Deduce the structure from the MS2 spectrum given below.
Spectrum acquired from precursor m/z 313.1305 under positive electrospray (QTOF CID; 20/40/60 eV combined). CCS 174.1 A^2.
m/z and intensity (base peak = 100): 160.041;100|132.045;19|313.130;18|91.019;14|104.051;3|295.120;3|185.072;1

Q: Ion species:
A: [M+H]+
Q: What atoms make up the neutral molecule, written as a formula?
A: C16H16N4O3
Q: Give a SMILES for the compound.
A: c1(C(=O)NC2CC(O)C2n2cccn2)ccc2oc(C)nc2c1
